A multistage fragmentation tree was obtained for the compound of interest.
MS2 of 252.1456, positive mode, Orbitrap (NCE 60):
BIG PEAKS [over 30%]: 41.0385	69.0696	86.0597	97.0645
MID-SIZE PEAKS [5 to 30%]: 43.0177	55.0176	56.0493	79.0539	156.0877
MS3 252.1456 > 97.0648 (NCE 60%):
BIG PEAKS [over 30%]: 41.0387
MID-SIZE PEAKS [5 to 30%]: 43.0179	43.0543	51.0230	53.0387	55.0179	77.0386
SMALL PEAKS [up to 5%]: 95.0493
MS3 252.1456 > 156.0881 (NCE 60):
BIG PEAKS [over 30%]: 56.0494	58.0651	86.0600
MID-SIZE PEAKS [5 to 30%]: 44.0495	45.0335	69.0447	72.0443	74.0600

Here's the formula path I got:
C11H18N5O2+ -(C5H9N5O)-> C6H9O+
C11H18N5O2+ -(C6H8O)-> C5H10N5O+
Precursor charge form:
[M+H]+
Formula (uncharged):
C11H17N5O2
Best-matching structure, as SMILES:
CC1(C)CC1C(=O)N1CCOC(c2nn[nH]n2)C1
Name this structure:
4-[(1S)-2,2-dimethylcyclopropanecarbonyl]-2-(1H-1,2,3,4-tetrazol-5-yl)morpholine
